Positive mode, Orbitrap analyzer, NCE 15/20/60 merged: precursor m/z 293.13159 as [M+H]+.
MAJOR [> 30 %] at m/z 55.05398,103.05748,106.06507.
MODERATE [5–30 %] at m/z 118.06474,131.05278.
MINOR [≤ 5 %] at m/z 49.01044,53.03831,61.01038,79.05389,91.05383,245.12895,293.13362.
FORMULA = C15H20N2O2S
FRAGMENTS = 131.05278 C6H11OS+, 118.06474 C8H8N+, 106.06507 C7H8N+, 103.05748 C5H11S+, 91.05383 C7H7+, 61.01038 C2H5S+, 55.05398 C4H7+
RDBE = 7
SMILES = CSCC(C)(C)C(=O)N1CC(=O)Nc2ccccc2C1
